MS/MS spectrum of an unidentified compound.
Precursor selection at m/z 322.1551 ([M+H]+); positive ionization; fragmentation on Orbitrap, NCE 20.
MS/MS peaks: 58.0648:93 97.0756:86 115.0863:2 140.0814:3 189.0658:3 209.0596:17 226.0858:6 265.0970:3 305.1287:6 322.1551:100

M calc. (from [M+H]+): 322.1551 - 1.0073 = 321.1478 Da
Taking C19H19N3O2 from the 17 candidates at 5 ppm (+0.3 ppm error, RDBE 12).
Breaking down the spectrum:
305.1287 C19H17N2O2+, loss of ammonia (H3N)
140.0814 C6H10N3O+, loss of C13H10O
58.0648 C3H8N+, loss of C16H12N2O2
Substructures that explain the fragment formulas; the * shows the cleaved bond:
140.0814 *c1nc(CC(C)NC)no1
58.0648 *C(C)NC
In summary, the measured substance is CNC(C)Cc1noc(-c2oc3c(ccc4ccccc43)c2C)n1, of composition C19H19N3O2.
